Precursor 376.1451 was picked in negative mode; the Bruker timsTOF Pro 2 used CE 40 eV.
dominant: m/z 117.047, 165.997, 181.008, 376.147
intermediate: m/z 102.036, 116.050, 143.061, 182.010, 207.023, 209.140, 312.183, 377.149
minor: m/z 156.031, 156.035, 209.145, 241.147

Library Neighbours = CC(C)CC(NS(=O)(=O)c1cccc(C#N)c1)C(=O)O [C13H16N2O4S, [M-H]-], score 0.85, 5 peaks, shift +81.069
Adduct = [M-H]-
Formula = C17H23N5O3S
Fragments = 209.140 C10H17N4O-, 207.023 C9H7N2O2S-, 181.008 C7H5N2O2S-, 165.997 C7H4NO2S-, 102.036 C7H4N-
Rdbe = 9
Groups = amide, tertiary amine, nitrile, sulfonamide, benzene ring, piperazine
Smiles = CC(NS(=O)(=O)c1cccc(C#N)c1)C(=O)NCC1CN2CCN1CC2
Name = 2-(3-cyanobenzenesulfonamido)-N-({1,4-diazabicyclo[2.2.2]octan-2-yl}methyl)propanamide
